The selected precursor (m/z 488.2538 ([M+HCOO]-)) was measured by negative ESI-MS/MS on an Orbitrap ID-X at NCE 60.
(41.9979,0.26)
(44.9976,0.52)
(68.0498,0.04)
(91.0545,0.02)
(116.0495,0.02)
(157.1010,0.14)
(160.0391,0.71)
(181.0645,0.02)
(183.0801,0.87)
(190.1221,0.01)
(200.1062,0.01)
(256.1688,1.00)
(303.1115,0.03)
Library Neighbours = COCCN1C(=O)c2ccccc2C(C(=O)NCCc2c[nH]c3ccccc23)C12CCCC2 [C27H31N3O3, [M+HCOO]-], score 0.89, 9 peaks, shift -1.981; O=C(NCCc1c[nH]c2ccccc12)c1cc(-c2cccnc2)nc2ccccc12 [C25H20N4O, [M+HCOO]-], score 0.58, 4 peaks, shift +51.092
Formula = C28H33N3O2
Precursor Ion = C29H34N3O4-
Fragments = 256.1688 C17H22NO-; 160.0391 C9H6NO2-; 41.9979 CNO-
Smiles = CCCCN1C(=O)c2ccccc2C(C(=O)NCCc2c[nH]c3ccccc23)C12CCCC2
Name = EiM08-30567
